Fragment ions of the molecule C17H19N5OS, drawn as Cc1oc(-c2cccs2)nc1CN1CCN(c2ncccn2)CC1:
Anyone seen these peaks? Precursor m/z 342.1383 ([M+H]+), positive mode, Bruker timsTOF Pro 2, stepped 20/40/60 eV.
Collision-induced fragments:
abundant: 110.006, 178.032 [C9H8NOS+] | less abundant: 122.071 [C6H8N3+], 165.114 [C8H13N4+], 180.030, 342.139 [C17H20N5OS+]
Ion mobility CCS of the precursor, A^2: 185.8
